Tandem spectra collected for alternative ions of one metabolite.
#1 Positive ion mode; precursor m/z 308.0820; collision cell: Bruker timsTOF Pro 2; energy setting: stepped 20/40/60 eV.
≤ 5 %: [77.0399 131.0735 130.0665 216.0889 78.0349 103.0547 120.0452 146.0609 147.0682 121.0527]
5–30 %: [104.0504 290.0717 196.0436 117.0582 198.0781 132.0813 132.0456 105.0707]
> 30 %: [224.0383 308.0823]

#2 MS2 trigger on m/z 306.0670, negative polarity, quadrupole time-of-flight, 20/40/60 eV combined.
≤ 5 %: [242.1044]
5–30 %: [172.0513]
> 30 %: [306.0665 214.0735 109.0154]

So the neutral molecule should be 307.0747 from 308.0820 as [M+H]+; 307.0743 from 306.0670 as [M-H]-.
1. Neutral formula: C12H13N5O3S
2. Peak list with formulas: from the [M-H]- precursor, 242.1044 C12H12N5O-, 214.0735 C10H8N5O-, 172.0513 C9H6N3O-, 109.0154 C3HN4O-
3. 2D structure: C1CCN(c2cccc(C(=O)Nc3nnc[nH]3)c2)S1(=O)=O
